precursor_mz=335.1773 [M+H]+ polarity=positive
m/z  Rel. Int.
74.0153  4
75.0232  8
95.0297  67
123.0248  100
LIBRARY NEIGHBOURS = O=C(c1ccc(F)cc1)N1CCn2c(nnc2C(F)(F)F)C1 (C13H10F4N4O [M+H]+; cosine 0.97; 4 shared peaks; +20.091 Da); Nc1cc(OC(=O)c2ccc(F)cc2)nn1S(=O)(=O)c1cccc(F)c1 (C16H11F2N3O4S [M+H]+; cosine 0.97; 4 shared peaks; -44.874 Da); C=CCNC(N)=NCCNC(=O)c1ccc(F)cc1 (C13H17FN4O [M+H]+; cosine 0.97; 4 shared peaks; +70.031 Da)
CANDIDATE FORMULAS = C10H25ClF2N6O2 (+1.4 ppm), C18H23FN2O3 (+2.3 ppm), C16H28FO4P (-2.7 ppm); 40 CHNOPSFCl formulas within 10 ppm
FORMULA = C18H23FN2O3
PRECURSOR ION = C18H24FN2O3+
FRAGMENTS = 123.0248 C7H4FO+; 95.0297 C6H4F+; 75.0232 C6H3+
GROUPS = amide, benzene ring, piperidine, aryl fluoride
SMILES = CC1(NC(=O)C2CCCN(C(=O)c3ccc(F)cc3)C2)CCOC1
INSTRUMENT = Bruker timsTOF Pro 2
COLLISION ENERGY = 60 eV
CCS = 178.0
